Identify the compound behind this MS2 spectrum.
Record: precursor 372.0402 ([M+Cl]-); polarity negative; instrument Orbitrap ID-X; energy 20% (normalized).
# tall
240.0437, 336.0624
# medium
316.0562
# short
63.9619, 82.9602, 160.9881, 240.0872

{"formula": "C12H14F3N3O3S", "smiles": "S(=O)(=O)(CCC(F)(F)F)NCc1ccc(-c2ccnn2C)o1"}
